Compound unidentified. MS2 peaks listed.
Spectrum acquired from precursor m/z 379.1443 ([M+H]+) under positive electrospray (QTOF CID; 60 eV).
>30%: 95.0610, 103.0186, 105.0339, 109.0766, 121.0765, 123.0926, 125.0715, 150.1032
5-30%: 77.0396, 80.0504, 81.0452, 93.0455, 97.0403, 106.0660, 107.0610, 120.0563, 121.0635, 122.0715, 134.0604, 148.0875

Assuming [M+H]+, subtracting the adduct gives 379.1443 - 1.0073 = 378.1370 Da for the neutral.
125 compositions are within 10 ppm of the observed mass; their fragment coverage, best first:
C25H18N2O2 +0.5 ppm, 100%
C18H18N8S -1.3 ppm, 100%
C17H22N4O4S +2.2 ppm, 100%
C20H19ClN6 +2.8 ppm, 100%
C17H22N4O4S and C25H18N2O2 tie on the fragments. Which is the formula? C17H22N4O4S (+2.2 ppm, RDBE 9).
Annotated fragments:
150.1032 C8H12N3+, loss of C9H11NO4S
125.0715 C6H9N2O+, loss of C11H14N2O3S
123.0926 C7H11N2+, loss of C10H12N2O4S
105.0339 C7H5O+, loss of C10H18N4O3S; benzoyl
103.0186 C7H3O+, loss of C10H20N4O3S
Formula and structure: C17H22N4O4S; CCn1cc(C2CN(S(=O)(=O)c3ccc(C(=O)NC)cc3)CCO2)cn1
The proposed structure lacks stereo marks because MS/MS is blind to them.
